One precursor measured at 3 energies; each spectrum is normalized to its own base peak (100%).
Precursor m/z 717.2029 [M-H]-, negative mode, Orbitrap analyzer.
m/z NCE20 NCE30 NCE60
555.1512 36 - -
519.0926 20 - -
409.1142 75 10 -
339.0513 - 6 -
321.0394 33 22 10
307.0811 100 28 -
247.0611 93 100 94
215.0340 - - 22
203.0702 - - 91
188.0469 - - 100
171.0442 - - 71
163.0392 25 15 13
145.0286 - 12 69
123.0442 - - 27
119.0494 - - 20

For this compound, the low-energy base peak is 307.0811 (C15H15O7-) and the high-energy base peak is 188.0469 (C11H8O3-).
- Neutral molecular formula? C34H38O17
- Which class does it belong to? Organic oxygen compounds > Organooxygen compounds
- Structure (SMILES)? COc1cc(-c2c(C)cc(OC3OC(CO)C(O)C(O)C3O)cc2OC2OC(CO)C(O)C(O)C2OC(=O)C=Cc2ccc(O)cc2)oc(=O)c1
- So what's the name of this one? Aloenin B
- Which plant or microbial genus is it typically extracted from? Aloe
